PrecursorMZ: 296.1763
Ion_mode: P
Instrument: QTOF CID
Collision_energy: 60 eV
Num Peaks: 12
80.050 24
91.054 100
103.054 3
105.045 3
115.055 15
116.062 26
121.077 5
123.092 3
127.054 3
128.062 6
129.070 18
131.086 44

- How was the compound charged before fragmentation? [M+H]+
- Which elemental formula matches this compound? C18H21N3O
- Deduced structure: Cc1nc(C)c(C(=O)NC2CCCc3ccccc32)nc1C
